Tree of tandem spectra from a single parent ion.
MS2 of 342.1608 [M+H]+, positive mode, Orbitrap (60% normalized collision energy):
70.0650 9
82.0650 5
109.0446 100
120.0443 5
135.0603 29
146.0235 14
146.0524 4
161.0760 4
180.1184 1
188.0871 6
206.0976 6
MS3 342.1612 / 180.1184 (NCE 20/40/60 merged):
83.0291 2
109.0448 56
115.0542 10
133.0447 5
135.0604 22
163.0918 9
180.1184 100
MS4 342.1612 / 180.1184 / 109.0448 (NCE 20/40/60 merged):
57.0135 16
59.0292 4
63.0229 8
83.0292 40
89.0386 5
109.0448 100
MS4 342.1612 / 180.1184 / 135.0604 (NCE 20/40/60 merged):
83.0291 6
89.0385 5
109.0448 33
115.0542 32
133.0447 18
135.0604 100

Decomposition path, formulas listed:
C19H21FN3O2+, minus C8H6N2O2 gives C11H15FN+, minus C4H9N gives C7H6F+
C19H21FN3O2+, minus C8H6N2O2 gives C11H15FN+, minus C2H7N gives C9H8F+
formula	C19H20FN3O2
smiles	c1(C(N)=O)ccc(NC(=O)N2CCCC2Cc2ccc(F)cc2)cc1
